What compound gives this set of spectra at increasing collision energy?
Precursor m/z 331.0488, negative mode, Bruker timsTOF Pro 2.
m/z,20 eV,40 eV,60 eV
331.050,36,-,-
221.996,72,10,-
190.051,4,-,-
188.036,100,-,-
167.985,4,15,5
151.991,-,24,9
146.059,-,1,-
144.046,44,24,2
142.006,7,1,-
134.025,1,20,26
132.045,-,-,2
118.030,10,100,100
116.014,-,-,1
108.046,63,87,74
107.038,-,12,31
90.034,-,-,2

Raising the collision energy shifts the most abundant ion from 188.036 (C10H6NO3-) to 118.030 (C7H4NO-).
{"adduct": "[M-H]-", "fragments": "221.996 C10H5ClNO3-; 188.036 C10H6NO3-; 167.985 C7H3ClNO2-; 151.991 C7H3ClNO-; 144.046 C9H6NO-; 134.025 C7H4NO2-; 118.030 C7H4NO-; 108.046 C6H6NO-", "formula": "C16H13ClN2O4", "smiles": "O=C(CC1Oc2ccccc2NC1=O)Nc1ccc(O)c(Cl)c1"}
